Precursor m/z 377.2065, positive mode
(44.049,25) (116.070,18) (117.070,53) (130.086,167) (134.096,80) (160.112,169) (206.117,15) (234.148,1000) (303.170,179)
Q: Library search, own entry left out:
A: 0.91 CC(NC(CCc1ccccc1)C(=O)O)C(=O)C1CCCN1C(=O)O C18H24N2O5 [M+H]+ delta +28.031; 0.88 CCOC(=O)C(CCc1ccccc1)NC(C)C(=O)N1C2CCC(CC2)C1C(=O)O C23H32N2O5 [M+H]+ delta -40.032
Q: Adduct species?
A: [M+H]+
Q: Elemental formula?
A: C20H28N2O5
Q: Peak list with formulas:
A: 303.170 C17H23N2O3+, 234.148 C14H20NO2+, 160.112 C11H14N+, 134.096 C9H12N+, 130.086 C6H12NO2+
Q: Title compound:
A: enalapril
Q: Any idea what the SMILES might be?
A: CCOC(=O)C(CCc1ccccc1)NC(C)C(=O)N1CCCC1C(=O)O
Q: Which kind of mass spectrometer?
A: Orbitrap ID-X
Q: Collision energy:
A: 30% (normalized)
